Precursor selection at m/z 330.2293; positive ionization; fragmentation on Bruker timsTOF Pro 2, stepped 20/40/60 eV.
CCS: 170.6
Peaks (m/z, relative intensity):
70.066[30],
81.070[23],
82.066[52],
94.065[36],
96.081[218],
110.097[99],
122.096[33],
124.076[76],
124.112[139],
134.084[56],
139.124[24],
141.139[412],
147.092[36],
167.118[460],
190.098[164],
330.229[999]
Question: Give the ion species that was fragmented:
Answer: [M+H]+
Question: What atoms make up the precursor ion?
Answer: C18H28N5O+
Question: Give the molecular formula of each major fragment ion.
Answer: 167.118 C9H15N2O+; 141.139 C8H17N2+; 96.081 C6H10N+
Question: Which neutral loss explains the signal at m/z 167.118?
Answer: C9H13N3
Question: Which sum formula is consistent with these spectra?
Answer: C18H27N5O
Question: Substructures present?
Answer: tertiary amine, urea, piperidine, pyrrolidine, pyrimidine
Question: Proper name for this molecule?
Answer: N-[2-(2-cyclopropylpyrimidin-5-yl)ethyl]-6-methyl-octahydro-1H-pyrrolo[2,3-c]pyridine-1-carboxamide
Question: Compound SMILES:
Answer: CN1CCC2CCN(C(=O)NCCc3cnc(C4CC4)nc3)C2C1
